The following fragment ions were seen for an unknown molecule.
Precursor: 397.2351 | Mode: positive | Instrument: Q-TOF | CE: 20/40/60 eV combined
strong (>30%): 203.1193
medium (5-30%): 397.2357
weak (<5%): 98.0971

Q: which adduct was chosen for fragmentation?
[M+H]+
What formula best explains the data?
C21H28N6O2
Annotation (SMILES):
NC(=O)c1cc(C2CCCN(C(=O)c3ccc(N4CCCCCC4)nc3)C2)[nH]n1
